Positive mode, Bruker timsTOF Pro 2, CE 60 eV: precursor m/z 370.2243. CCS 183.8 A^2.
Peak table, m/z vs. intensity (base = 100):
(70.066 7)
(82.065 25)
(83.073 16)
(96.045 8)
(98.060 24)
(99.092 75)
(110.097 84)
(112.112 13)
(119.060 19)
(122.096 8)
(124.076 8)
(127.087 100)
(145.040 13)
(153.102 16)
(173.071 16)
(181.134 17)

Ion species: [M+H]+
What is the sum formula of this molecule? C20H27N5O2
SMILES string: c1cccc2ncn(CCC(=O)NC3CCN(C4CCN(C)C4=O)CC3)c12
